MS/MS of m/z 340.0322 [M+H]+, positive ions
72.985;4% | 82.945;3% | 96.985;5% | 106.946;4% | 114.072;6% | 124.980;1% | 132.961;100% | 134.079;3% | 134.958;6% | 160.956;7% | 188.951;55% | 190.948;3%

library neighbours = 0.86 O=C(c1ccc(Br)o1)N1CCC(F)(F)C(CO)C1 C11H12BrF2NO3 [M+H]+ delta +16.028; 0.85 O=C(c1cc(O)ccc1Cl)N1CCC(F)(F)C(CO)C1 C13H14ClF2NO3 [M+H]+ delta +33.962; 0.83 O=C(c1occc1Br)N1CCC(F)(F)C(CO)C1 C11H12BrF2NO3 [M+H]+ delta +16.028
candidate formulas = C13H13Cl2F2NO3 (+2.6 ppm), C10H4F3N9S (-3.9 ppm), C11H15ClNO7P (-7.5 ppm); 103 CHNOPSFCl formulas within 10 ppm
formula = C13H13Cl2F2NO3
fragments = 160.956 C6H3Cl2O+, 134.079 C6H10F2N+, 114.072 C6H9FN+
smiles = O=C(c1cc(Cl)cc(Cl)c1O)N1CCC(O)(C(F)F)CC1
instrument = Bruker timsTOF Pro 2
collision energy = 60 eV
ccs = 170.8
